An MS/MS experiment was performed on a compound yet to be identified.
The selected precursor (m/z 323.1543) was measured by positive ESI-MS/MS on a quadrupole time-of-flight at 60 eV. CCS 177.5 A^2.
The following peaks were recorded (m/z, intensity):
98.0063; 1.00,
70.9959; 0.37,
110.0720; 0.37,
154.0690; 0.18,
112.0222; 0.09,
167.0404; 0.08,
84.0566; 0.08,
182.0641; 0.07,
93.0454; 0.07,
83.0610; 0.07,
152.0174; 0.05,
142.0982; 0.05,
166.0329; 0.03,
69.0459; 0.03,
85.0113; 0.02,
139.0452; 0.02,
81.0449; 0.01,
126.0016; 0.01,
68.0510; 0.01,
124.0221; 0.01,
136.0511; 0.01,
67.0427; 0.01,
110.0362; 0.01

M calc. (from [M+H]+): 323.1543 - 1.0073 = 322.1470 Da
formula_candidates=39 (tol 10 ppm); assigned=C15H22N4O2S; error=+2.1 ppm; rdbe=7
Working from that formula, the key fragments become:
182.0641 C9H12NOS+, loss of C6H11N3O
154.0690 C8H12NS+, loss of C7H11N3O2
110.0720 C5H8N3+, loss of C10H15NO2S
98.0063 C4H4NS+, loss of C11H19N3O2
84.0566 C3H6N3+, loss of C12H17NO2S
Substructure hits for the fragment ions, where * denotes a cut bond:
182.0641 *C(=O)Cc1csc(C(C)(C)C)n1
154.0690 *Cc1csc(C(C)(C)C)n1
110.0720 *CCn1ccc(N*)n1
98.0063 *Cc1csc(*)n1
Everything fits 2-(2-tert-butyl-1,3-thiazol-4-yl)-N-[1-(2-methoxyethyl)-1H-pyrazol-3-yl]acetamide, C15H22N4O2S, SMILES COCCn1ccc(NC(=O)Cc2csc(C(C)(C)C)n2)n1.
